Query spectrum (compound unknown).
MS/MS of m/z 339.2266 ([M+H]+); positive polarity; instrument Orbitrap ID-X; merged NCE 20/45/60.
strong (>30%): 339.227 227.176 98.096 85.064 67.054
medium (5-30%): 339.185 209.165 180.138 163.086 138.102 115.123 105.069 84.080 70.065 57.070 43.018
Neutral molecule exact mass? 338.2206. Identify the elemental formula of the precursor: C18H31N2O4+. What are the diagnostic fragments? 70.065 = pyrrolinium (proline/pyrrolidine immonium); 57.070 = butyl cation. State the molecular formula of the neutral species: C18H30N2O4. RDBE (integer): 5. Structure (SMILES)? CC1(CNC(=O)C2CCCOC2)CCN(C(=O)C2CCCOC2)C1.
